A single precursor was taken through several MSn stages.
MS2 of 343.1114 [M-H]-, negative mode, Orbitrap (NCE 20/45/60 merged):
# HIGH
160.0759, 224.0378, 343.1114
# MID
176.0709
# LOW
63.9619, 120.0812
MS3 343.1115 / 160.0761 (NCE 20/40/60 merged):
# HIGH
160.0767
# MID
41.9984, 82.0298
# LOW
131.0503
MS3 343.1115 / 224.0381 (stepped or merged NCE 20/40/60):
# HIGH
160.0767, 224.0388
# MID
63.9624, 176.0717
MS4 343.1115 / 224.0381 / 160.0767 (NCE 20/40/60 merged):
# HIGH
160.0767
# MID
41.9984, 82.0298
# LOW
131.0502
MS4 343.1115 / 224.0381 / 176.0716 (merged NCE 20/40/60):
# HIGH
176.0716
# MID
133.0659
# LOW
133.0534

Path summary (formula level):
C18H19N2O3S-, minus C8H9NO2S gives C10H10NO-
C18H19N2O3S-, minus C8H9N gives C10H10NO3S-, minus O2S gives C10H10NO-
C18H19N2O3S-, minus C8H9N gives C10H10NO3S-, minus OS gives C10H10NO2-
Formula: C18H20N2O3S
Smiles: Cc1cccc(C)c1NS(=O)(=O)c1ccc(C2CNC(=O)C2)cc1
